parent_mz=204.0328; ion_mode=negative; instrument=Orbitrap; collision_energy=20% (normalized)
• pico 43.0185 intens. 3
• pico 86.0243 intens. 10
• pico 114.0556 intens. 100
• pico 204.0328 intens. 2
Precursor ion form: [M-H]-
Which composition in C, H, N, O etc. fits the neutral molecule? C7H11NO4S
Key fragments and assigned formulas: 114.0556 C5H8NO2-; 86.0243 C3H4NO2-
Loss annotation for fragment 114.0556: C2H2O2S
Degrees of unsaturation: 3
Proposed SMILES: C1SCC(C(=O)O)N1C(=O)OCC
Identity: Telmesteine
